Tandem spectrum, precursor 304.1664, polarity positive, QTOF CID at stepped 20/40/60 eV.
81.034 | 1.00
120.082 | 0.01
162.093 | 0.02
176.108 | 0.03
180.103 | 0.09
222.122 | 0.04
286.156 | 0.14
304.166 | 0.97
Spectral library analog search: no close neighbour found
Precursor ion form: [M+H]+
Anyone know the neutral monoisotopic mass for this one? 303.1583
Formula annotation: C16H21N3O3
Identify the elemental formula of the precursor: C16H22N3O3+
Fragmentation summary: 286.156 C16H20N3O2+, 180.103 C10H14NO2+, 81.034 C5H5O+
Tentative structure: c1(CC2(O)CCCN(Cc3ccco3)C2)nc(C2CC2)no1
